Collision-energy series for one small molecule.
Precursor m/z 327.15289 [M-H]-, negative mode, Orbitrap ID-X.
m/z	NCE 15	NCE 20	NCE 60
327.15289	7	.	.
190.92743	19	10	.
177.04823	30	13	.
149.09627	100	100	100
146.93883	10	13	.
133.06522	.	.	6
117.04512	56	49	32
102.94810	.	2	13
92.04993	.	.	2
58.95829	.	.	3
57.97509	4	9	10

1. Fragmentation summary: 177.04823 C9H9N2S-, 149.09627 C10H13O-
2. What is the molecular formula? C19H24N2OS
3. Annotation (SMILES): CC(C)(C)c1ccc(OCCNC(=S)Nc2ccccc2)cc1
